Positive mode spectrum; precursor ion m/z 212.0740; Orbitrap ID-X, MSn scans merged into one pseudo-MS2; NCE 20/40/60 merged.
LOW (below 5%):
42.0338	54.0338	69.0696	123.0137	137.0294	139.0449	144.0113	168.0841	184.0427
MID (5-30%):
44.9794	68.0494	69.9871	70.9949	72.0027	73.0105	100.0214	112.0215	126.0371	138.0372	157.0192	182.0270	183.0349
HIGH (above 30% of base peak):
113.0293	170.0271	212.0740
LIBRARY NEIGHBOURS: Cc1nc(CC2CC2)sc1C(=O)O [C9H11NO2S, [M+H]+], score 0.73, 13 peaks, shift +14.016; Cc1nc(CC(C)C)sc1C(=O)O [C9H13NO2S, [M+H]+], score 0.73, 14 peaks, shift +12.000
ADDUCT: [M+H]+
NEUTRAL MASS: 211.0667
CANDIDATE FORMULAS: C10H13NO2S (+0.1 ppm), C8H7F2N5 (-1.1 ppm), C5H14ClN5S (+4.2 ppm)
FORMULA: C10H13NO2S
FRAGMENTS: 183.0349 C8H9NO2S+; 170.0271 C7H8NO2S+; 113.0293 C5H7NS+
GROUPS: carboxylic acid; thiazole
SMILES: Cc1nc(C2CCCC2)sc1C(=O)O
